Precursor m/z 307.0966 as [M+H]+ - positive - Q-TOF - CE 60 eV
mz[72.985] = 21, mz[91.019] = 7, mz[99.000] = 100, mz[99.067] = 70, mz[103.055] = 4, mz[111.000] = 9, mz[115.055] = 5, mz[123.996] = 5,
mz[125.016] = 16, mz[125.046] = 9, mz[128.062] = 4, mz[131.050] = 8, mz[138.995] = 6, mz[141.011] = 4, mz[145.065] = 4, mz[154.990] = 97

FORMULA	C14H15ClN4O2
FRAGMENTS	154.990 C7H4ClO2+; 125.046 C4H5N4O+; 125.016 C7H6Cl+; 99.067 C3H7N4+; 99.000 C5H4Cl+
SMILES	C1(COc2cccc(Cl)c2C(=O)Nc2nncn2C)CC1
